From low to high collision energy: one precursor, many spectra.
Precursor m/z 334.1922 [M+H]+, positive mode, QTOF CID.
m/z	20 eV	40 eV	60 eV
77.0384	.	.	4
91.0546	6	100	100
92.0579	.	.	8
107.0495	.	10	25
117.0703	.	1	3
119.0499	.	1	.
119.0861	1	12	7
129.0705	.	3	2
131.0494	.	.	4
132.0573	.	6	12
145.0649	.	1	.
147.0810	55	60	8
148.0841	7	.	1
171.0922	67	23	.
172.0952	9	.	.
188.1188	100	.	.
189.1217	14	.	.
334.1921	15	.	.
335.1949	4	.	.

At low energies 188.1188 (C11H14N3+) dominates the spectrum; 91.0546 (C7H7+) does so at high energies.
formula	C21H23N3O
name	N-[(1-benzyl-1H-imidazol-2-yl)methyl]-2,3,4,5-tetrahydro-1-benzoxepin-5-amine
smiles	c1ccc(Cn2ccnc2CNC2CCCOc3ccccc32)cc1
